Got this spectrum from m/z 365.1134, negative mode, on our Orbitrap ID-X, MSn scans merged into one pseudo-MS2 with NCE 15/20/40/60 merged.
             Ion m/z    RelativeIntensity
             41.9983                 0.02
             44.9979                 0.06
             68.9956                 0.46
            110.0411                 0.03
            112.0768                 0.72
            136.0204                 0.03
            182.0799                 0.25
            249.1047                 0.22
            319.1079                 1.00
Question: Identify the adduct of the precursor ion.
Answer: [M+HCOO]-
Question: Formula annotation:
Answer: C14H16F4N2O2
Question: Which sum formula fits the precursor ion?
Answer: C15H17F4N2O4-
Question: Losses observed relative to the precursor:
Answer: CH2O2 (formic acid from the adduct) to 319.1079
Question: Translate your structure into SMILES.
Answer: O=C(Nc1cccc(F)c1)N1CCC(C(O)C(F)(F)F)CC1
